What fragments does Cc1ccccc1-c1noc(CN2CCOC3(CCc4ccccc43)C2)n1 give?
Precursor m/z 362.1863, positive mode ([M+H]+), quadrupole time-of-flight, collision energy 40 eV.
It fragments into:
74.061:4;
117.069:6;
128.062:10;
129.070:100;
131.085:13;
143.082:4;
156.081:5;
157.090:8;
158.097:14;
184.113:4;
188.116:4;
202.123:76
CCS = 191.6
